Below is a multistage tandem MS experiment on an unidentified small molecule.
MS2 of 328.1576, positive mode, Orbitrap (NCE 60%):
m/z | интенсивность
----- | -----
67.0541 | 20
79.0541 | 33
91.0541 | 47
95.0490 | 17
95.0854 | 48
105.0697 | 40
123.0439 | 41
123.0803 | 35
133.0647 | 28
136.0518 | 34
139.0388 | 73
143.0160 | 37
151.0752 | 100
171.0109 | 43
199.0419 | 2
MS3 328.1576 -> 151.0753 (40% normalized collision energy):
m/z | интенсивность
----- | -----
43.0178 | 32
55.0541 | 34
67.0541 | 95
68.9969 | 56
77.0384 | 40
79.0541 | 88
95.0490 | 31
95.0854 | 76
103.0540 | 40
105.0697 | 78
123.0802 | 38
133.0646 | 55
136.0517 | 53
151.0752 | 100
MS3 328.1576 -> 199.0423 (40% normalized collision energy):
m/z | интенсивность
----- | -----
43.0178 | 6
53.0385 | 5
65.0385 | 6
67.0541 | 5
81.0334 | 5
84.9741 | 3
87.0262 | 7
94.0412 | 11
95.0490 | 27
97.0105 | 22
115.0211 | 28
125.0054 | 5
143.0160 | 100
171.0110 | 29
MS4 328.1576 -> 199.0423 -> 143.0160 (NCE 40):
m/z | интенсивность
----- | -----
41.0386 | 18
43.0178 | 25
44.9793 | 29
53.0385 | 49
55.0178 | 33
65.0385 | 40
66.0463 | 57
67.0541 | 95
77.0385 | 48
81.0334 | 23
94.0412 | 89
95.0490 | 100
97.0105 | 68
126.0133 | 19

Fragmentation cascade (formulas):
C16H26NO4S+ -(C7H15NO2S)-> C9H11O2+
C16H26NO4S+ -(C7H15NO)-> C9H11O3S+ -(C3H4O)-> C6H7O2S+
Question: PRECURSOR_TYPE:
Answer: [M+H]+
Question: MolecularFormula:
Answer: C16H25NO4S
Question: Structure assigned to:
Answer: N-cyclopentyl-2,5-diethoxy-4-methylbenzenesulfonamide
Question: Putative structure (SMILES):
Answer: S(=O)(=O)(NC1CCCC1)c1cc(OCC)c(C)cc1OCC
